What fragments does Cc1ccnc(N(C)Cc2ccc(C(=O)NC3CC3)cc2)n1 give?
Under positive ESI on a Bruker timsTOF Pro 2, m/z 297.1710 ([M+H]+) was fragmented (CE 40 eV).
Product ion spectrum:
picco 90.0467: 21; picco 91.0545: 23; picco 105.0702: 12; picco 117.0579: 11; picco 117.0703: 7; picco 118.0419: 47; picco 118.0655: 7; picco 119.0862: 20; picco 122.0716: 9; picco 127.0549: 17; picco 128.0628: 39; picco 129.0704: 100; picco 131.0736: 30; picco 136.0874: 18; picco 144.0815: 10; picco 145.0883: 7; picco 146.0971: 45; picco 197.0948: 16; picco 212.1187: 17; picco 240.1143: 7
